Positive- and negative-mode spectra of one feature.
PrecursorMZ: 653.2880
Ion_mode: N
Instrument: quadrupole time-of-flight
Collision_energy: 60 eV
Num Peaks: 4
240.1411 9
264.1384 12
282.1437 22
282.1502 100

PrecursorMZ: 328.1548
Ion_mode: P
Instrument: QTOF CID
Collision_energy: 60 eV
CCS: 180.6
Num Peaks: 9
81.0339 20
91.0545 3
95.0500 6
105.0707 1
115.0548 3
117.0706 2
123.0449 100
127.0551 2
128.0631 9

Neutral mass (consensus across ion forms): 327.1476 from 653.2880 as [2M-H]-, 327.1475 from 328.1548 as [M+H]+
From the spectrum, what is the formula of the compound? C19H21NO4
Major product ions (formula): from the [2M-H]- precursor, 282.1502 C18H20NO2-; 264.1384 C18H18NO-; 240.1411 C16H18NO-
Which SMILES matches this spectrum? Cc1cc(C(=O)N2CCC(C(=O)O)(c3ccccc3)CC2)c(C)o1
